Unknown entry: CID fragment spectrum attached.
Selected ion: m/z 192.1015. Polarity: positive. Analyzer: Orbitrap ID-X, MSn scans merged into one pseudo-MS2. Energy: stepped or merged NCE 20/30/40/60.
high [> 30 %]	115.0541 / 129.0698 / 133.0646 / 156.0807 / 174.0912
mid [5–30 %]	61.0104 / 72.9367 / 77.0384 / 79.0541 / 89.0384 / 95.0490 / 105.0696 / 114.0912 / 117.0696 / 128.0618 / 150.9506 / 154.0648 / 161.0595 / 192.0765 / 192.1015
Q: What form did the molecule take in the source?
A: [M+H]+
Q: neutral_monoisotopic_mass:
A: 191.0946
Q: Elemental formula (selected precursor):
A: C11H14NO2+
Q: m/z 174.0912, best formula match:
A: C11H12NO+
Q: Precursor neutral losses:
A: H2O (water) to 174.0912; H4O2 (two waters) to 156.0807
Q: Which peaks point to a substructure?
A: 77.0384 = phenyl
Q: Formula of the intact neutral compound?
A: C11H13NO2
Q: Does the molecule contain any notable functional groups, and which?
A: carboxylic acid, secondary amine, benzene ring
Q: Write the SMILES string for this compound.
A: CNC1(C(=O)O)CCc2ccccc21
Q: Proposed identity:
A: 1-(methylamino)-2,3-dihydro-1H-indene-1-carboxylic acid
